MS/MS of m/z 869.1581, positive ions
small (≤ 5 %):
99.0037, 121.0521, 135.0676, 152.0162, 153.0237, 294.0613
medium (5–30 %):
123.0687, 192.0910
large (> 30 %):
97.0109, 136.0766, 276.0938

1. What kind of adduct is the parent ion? [2M+H]+
2. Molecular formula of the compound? C20H19FN2O4S2
3. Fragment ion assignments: 97.0109 C5H5S+
4. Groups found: amide, methoxy, aniline nitrogen, sulfonamide, benzene ring, thiophene, aryl fluoride
5. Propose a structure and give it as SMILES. COc1ccccc1N(CC(=O)NCc1cccs1)S(=O)(=O)c1ccc(F)cc1
6. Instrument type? Bruker timsTOF Pro 2
7. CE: 60 eV
8. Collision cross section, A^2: 278.3
